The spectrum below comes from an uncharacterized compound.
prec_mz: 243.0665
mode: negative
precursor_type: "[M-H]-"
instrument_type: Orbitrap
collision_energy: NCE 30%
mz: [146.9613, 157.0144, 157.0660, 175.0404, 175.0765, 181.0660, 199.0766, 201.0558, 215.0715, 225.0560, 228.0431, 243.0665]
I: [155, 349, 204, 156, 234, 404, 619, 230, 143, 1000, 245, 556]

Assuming [M-H]-, what neutral mass results? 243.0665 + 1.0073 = 244.0738 Da.
Got 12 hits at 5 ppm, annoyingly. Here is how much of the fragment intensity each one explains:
C6H14ClFN4O3 -0.3 ppm, 87%
C14H12O4 +0.9 ppm, 87%
C12H14F2OS +1.8 ppm, 53%
Candidate C14H12O4 preferred (+0.9 ppm, RDBE 9); candidates such as C6H14ClFN4O3 achieve the same coverage only with more heteroatom kinds.
Consistent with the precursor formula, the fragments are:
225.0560 C14H9O3-, loss of water (H2O)
215.0715 C13H11O3-, loss of carbon monoxide (CO)
199.0766 C13H11O2-, loss of CO2
181.0660 C13H9O-, loss of CH2O3
Predicted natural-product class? Shikimates and Phenylpropanoids / Stilbenoids / Monomeric stilbenes
Producing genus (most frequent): Gnetum
Pretty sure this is Gnetol, C14H12O4, SMILES Oc1cc(O)cc(C=Cc2c(O)cccc2O)c1.
